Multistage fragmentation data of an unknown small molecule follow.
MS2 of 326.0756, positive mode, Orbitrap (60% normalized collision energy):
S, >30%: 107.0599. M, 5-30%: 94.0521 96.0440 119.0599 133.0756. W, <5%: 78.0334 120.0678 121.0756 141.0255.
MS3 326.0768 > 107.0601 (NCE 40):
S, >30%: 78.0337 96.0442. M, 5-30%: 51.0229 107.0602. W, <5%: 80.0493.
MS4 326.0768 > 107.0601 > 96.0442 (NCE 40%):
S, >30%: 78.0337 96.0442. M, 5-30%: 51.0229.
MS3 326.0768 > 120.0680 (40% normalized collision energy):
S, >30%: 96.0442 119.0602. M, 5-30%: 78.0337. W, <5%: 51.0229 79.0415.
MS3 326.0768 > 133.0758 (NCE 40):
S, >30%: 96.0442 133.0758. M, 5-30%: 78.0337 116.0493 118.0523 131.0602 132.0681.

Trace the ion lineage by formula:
C14H14F2N3O2S+ -(C8H7F2NO2S)-> C6H7N2+
C14H14F2N3O2S+ -(C7H6F2NO2S)-> C7H8N2+
C14H14F2N3O2S+ -(C6H5F2NO2S)-> C8H9N2+
Question: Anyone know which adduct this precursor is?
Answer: [M+H]+
Question: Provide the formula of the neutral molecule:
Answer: C14H13F2N3O2S
Question: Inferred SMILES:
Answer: O=S(=O)(NC1CN(c2ccccn2)C1)c1cc(F)cc(F)c1
